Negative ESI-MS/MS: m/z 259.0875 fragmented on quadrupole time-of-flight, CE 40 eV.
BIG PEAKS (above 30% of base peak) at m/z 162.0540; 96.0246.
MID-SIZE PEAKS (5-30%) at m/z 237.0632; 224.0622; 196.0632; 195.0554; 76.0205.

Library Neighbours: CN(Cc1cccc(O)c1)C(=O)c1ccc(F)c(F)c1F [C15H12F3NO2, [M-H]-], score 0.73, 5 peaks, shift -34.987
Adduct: [M-H]-
Neutral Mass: 260.0961
Candidate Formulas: C11H17ClF4 (-2.7 ppm), C7H18FN2O5P (+4.0 ppm), C14H13FN2O2 (-5.1 ppm), C8H19Cl2FN4 (-8.9 ppm); 24 CHNOPSFCl formulas within 10 ppm
Formula: C14H13FN2O2
Fragments: 196.0632 C12H8N2O-; 195.0554 C12H7N2O-; 162.0540 C9H8NO2-; 96.0246 C5H3FN-
Groups: amide, phenol, benzene ring, pyridine, aryl fluoride
Smiles: Cc1ccc(NC(=O)c2ccncc2F)c(C)c1O
